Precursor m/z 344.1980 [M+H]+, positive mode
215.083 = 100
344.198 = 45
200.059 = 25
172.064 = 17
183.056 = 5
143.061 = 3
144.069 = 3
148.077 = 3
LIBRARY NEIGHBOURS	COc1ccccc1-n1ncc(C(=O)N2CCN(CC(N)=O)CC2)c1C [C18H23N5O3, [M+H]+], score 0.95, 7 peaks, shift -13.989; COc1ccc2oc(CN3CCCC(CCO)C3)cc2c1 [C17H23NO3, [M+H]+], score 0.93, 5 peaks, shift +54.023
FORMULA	C19H25N3O3
FRAGMENTS	215.083 C12H11N2O2+, 200.059 C11H8N2O2+, 172.064 C10H8N2O+
RDBE	9
NAME	3-methoxy-1-[1-(2-methoxyphenyl)-5-methyl-1H-pyrazole-4-carbonyl]-4-methylpiperidine
SMILES	COc1ccccc1-n1ncc(C(=O)N2CCC(C)C(OC)C2)c1C
INSTRUMENT	Bruker timsTOF Pro 2
COLLISION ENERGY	20/40/60 eV combined
CCS	184.6
